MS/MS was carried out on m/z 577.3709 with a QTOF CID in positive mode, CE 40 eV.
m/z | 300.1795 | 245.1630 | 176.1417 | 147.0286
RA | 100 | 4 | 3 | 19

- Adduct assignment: [2M+Na]+
- Neutral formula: C14H23N5O
- Label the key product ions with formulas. 300.1795 C14H23N5NaO+, 176.1417 C10H19NNa+, 147.0286 C4H4N4NaO+
- What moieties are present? urea
- 2D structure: CC(C)C1N(C(=O)Nc2cn(C)nn2)CC12CCCC2
